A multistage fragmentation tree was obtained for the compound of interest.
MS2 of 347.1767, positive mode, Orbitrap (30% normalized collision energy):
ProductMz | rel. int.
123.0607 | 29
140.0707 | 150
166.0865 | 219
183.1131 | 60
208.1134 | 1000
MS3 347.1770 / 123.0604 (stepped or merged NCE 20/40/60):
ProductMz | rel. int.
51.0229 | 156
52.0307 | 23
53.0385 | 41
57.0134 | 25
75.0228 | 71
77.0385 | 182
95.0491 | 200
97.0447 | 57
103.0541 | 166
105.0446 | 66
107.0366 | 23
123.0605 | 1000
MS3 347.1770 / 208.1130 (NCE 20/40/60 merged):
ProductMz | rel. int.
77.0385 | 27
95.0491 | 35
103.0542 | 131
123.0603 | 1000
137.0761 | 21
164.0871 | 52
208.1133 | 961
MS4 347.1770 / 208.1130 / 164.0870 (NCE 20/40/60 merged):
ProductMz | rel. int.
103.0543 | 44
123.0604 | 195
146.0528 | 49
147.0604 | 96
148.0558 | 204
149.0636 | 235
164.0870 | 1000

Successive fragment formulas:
C19H24FN2O3+, minus C11H16N2O3 gives C8H8F+
C19H24FN2O3+, minus C7H9NO2 gives C12H15FNO+, minus C2H4O gives C10H11FN+
Note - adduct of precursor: [M+H]+. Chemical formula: C19H23FN2O3. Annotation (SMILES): C(CC(=O)NCCn1c(C)cc(OC)cc1=O)c1ccc(F)c(C)c1.
